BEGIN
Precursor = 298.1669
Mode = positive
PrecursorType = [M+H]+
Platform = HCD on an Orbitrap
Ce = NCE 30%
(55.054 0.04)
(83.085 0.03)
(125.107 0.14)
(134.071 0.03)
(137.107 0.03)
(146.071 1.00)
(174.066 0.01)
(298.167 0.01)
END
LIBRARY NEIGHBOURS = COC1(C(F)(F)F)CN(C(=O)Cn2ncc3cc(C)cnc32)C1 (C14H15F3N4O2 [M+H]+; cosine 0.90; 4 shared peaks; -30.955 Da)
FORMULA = C16H19N5O
SMILES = Cc1cnc2c(cnn2Cc2nc(C3CCCCC3)no2)c1
